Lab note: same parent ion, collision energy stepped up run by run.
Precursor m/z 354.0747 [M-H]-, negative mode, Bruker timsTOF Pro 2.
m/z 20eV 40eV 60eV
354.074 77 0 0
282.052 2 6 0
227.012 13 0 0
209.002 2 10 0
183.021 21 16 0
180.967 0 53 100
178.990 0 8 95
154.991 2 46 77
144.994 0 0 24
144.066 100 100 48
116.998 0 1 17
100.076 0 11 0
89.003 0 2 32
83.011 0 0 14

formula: C16H18ClNO6
smiles: O=C(O)CC1CN(C(=O)Cc2cc(Cl)c3c(c2)OCCO3)CCO1
